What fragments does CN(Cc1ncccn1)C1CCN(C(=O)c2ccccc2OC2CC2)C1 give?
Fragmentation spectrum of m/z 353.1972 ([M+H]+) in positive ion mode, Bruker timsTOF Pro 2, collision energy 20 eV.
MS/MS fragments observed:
#peak_mz, Relative (%)
110.0970, 22
161.0605, 24
176.1190, 8
178.1345, 7
230.1184, 12
233.1766, 24
325.1665, 19
353.1978, 100
